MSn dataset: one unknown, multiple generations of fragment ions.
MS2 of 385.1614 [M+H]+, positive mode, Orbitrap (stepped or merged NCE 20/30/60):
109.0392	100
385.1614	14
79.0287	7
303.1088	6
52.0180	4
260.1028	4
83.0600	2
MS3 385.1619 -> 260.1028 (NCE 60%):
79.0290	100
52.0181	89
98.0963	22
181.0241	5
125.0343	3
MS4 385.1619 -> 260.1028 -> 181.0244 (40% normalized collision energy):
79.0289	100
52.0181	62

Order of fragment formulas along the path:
C18H21N6O4+ -(C5H7N3O)-> C13H14N3O3+
FORMULA	C18H20N6O4
SMILES	Cn1cc(C(=O)NCC2CCN(C(=O)c3ncoc3-c3ccon3)CC2)cn1
